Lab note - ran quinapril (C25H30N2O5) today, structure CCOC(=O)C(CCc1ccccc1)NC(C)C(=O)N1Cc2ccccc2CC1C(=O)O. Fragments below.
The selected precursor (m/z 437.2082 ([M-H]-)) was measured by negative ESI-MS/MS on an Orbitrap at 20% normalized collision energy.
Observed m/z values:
HIGH: 437.206
MID: 319.180 188.108 347.175 176.071 243.113 71.014
LOW: 232.097 329.164 89.024 186.092
